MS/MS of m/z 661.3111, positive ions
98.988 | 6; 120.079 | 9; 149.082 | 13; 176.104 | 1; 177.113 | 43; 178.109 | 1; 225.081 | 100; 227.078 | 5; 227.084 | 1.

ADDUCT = [2M+Na]+
FORMULA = C18H25NO2S
RDBE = 7
SMILES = CC1CCN(C(=O)C(C)S(=O)CC=Cc2ccccc2)CC1
INSTRUMENT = Bruker timsTOF Pro 2
COLLISION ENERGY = 60 eV
CCS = 269.0
